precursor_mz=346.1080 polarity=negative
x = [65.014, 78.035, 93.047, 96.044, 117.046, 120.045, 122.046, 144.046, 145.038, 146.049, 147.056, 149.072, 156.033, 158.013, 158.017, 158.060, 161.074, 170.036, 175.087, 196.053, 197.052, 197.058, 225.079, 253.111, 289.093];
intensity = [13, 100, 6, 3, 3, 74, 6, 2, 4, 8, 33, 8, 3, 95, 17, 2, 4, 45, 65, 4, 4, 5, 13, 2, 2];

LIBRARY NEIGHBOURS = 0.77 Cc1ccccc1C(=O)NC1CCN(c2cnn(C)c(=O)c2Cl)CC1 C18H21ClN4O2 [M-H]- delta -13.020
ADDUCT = [M-H]-
CANDIDATE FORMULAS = C13H27ClFNO2S2 (-0.9 ppm), C16H18ClN5O2 (+1.1 ppm), C14H19F6NS (+3.0 ppm), C12H24F2NO4PS (+6.1 ppm), C13H21F4NO3S (-7.3 ppm); 74 CHNOPSFCl formulas within 10 ppm
FORMULA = C16H18ClN5O2
SMILES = Cn1ncc(N2CCC(NC(=O)c3cccnc3)CC2)c(Cl)c1=O
INSTRUMENT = Bruker timsTOF Pro 2
COLLISION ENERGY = 40 eV
CCS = 185.8
